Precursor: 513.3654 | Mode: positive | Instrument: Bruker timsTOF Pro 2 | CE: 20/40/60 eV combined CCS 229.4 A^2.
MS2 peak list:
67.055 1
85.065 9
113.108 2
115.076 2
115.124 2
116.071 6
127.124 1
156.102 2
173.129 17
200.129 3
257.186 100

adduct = [2M+H]+
fragments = 257.186 C13H25N2O3+, 173.129 C8H17N2O2+, 116.071 C5H10NO2+, 85.065 C5H9O+
formula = C13H24N2O3
smiles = CC1CN(C(=O)COCC2CCCO2)CC(C)N1
